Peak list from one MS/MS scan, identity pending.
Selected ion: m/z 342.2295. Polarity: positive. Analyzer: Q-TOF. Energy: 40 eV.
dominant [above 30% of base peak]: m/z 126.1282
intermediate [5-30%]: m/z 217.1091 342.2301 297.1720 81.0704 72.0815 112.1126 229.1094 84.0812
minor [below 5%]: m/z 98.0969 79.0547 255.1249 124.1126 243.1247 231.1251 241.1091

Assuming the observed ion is [M+H]+, M is 342.2295 - 1.0073 = 341.2222 Da.
Formula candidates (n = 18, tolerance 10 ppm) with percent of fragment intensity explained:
C11H29ClFN9 +1.1 ppm, 89%
C16H28FN5O2 -1.4 ppm, 75%
C19H27N5O +1.9 ppm, 96%
C19H35NS2 +3.3 ppm, 96%
C18H31NO5 +5.9 ppm, 75%
Fragment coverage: C19H27N5O equals C19H35NS2. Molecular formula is C19H27N5O (+1.9 ppm, RDBE 9).
Assign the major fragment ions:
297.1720 C17H21N4O+, loss of dimethylamine or ethylamine (C2H7N)
229.1094 C12H13N4O+, loss of C7H15N
217.1091 C11H13N4O+, loss of C8H15N
126.1282 C8H16N+, loss of C11H12N4O
112.1126 C7H14N+, loss of C12H14N4O
81.0704 C6H9+, loss of C13H19N5O
72.0815 C4H10N+, loss of C15H18N4O
Best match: 6-ethyl-2-(6-{[(1-ethylpiperidin-2-yl)methyl]amino}pyridin-3-yl)-3,4-dihydropyrimidin-4-one (C19H27N5O), SMILES CCc1cc(=O)[nH]c(-c2ccc(NCC3CCCCN3CC)nc2)n1
Spatial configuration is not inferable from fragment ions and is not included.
